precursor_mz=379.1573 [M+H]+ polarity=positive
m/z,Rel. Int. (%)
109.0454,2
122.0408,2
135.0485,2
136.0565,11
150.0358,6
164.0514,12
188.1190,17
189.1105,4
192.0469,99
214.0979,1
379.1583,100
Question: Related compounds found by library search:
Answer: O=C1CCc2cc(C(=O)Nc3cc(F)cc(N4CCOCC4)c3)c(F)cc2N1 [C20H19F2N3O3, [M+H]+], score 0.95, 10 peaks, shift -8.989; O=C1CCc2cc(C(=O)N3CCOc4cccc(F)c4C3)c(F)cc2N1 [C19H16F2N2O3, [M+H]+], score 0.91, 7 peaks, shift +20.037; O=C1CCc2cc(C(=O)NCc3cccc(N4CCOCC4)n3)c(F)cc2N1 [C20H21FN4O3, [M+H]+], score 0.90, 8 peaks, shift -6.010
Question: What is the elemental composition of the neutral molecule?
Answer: C21H19FN4O2
Question: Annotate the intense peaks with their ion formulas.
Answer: 192.0469 C10H7FNO2+; 164.0514 C9H7FNO+; 150.0358 C8H5FNO+; 136.0565 C8H7FN+
Question: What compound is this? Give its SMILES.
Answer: Cc1ccccc1-c1cc(NC(=O)c2cc3c(cc2F)NC(=O)CC3)n(C)n1
Question: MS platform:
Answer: Bruker timsTOF Pro 2
Question: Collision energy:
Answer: stepped 20/40/60 eV
Question: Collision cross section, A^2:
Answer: 199.7
